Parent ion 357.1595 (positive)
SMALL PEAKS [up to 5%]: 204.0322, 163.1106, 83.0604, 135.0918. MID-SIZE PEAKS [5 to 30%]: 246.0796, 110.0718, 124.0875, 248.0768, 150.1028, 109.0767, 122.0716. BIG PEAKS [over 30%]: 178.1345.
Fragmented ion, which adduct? [M+H]+. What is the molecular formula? C18H21ClN6. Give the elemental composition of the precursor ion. C18H22ClN6+. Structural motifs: benzene ring; piperidine; pyrazole; pyrimidine; aryl chloride. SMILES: Cc1cc(N2CCCC(Nc3ncnc4cc(Cl)ccc34)C2)n(C)n1. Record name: 7-chloro-N-[1-(1,3-dimethyl-1H-pyrazol-5-yl)piperidin-3-yl]quinazolin-4-amine. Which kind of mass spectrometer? Bruker timsTOF Pro 2. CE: 40 eV. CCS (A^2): 184.5.
